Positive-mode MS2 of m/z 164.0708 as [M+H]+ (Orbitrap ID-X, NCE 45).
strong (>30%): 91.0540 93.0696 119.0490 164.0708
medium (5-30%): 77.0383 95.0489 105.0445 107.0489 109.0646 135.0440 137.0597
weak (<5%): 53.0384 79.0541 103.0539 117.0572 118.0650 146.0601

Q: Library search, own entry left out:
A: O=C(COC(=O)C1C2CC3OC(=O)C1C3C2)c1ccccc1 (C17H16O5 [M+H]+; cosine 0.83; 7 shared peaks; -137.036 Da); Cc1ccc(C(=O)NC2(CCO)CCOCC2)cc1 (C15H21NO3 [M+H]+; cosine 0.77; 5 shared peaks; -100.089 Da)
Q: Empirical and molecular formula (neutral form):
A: C9H9NO2
Q: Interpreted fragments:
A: 135.0440 C8H7O2+, 119.0490 C8H7O+, 95.0489 C6H7O+, 93.0696 C7H9+, 91.0540 C7H7+
Q: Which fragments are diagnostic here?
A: 91.0540 = benzyl/tropylium, 77.0383 = phenyl
Q: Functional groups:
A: carboxylic acid, secondary amine, benzene ring
Q: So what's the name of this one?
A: Isoindoline-5-carboxylic acid
Q: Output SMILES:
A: O=C(O)c1ccc2c(c1)CNC2
